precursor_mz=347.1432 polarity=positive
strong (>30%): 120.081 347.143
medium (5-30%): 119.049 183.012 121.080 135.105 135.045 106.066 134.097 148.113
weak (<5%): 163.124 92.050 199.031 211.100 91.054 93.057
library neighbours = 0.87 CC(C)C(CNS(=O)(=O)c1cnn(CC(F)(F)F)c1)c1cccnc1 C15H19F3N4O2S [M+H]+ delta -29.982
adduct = [M+H]+
candidate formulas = C26H18O (+0.5 ppm), C18H22N2O3S (+2.3 ppm), C15H24Cl2N4O (+9.3 ppm); 78 CHNOPSFCl formulas within 10 ppm
formula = C18H22N2O3S
fragments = 183.012 C8H7O3S+, 135.105 C9H13N+, 120.081 C8H10N+, 119.049 C8H7O+, 106.066 C7H8N+
diagnostic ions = 91.054 = benzyl/tropylium
smiles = CC(C)C(CNS(=O)(=O)c1ccc2c(c1)CCO2)c1cccnc1
instrument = Bruker timsTOF Pro 2
collision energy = 40 eV
ccs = 185.1
